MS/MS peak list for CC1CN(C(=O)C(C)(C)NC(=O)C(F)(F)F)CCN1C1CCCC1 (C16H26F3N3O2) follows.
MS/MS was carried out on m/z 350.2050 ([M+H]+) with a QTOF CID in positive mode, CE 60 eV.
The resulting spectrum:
154.0479 999
114.0166 479
101.1079 317
84.0814 220
112.0765 191
68.9953 121
84.0451 70
94.0103 69
99.0924 66
106.0466 46
96.0065 45
CCS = 173.0
